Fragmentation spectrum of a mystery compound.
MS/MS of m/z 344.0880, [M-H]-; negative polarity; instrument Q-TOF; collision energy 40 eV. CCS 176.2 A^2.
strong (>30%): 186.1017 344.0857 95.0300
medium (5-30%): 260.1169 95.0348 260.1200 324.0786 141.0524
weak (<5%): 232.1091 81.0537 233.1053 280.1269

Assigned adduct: [M-H]-. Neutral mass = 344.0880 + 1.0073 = 345.0953 Da.
Of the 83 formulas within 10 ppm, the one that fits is C17H16FN3O2S (+1.6 ppm, RDBE 11).
Product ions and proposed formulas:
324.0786 C17H14N3O2S-, loss of hydrogen fluoride (FH)
186.1017 C11H12N3-, loss of C6H3FO2S
95.0300 C6H4F-, loss of C11H11N3O2S
Bond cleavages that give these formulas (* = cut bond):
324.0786 *c1ccccc1S(=O)(=O)Nc1ccccc1-n1nc(C)cc1C
186.1017 *Nc1ccccc1-n1nc(C)cc1C
95.0300 *c1ccccc1F
Conclusion: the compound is c1c(C)nn(-c2ccccc2NS(=O)(=O)c2ccccc2F)c1C, formula C17H16FN3O2S.
